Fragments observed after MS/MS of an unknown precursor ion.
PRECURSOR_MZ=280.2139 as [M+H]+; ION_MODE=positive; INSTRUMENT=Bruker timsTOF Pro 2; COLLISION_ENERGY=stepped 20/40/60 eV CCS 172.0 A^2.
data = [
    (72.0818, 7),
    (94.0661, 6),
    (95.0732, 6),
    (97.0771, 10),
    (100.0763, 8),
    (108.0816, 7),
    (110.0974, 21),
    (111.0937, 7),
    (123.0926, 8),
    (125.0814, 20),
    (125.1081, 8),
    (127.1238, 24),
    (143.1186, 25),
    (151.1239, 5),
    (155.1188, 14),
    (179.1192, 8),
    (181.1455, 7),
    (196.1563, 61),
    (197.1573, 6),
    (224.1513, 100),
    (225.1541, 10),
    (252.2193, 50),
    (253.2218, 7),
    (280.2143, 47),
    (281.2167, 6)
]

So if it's [M+H]+, the molecule itself is 280.2139 - 1.0073 = 279.2066 Da.
6 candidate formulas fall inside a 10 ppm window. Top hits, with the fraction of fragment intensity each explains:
C11H26FN5O2 -1.5 ppm, 16%
C14H25N5O +2.6 ppm, 87%
C12H30N3O2P -3.4 ppm, 16%
C13H29NO5 +7.3 ppm, 25%
C11H29N5OS -9.5 ppm, 15%
For C14H25N5O, m/z 196.1563 corresponds to C9H18N5+; C13H29NO5 offers no such fragment.
Most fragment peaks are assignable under C14H25N5O, so it is kept (+2.6 ppm, RDBE 5).
Going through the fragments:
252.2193 C13H26N5+, loss of carbon monoxide (CO)
224.1513 C10H18N5O+, loss of butene (C4H8)
196.1563 C9H18N5+, loss of C5H8O
143.1186 C7H15N2O+, loss of C7H11N3
127.1238 C7H15N2+, loss of C7H11N3O
Bond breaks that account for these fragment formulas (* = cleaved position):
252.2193 *C(C)N(CCN(*)CC)Cc1cn(C(C)(C)C)nn1
224.1513 *n1cc(CN2CCN(CC)C(=O)C2C)nn1
143.1186 *N1CCN(CC)C(=O)C1C
What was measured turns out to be CCN1CCN(Cc2cn(C(C)(C)C)nn2)C(C)C1=O, i.e. C14H25N5O.
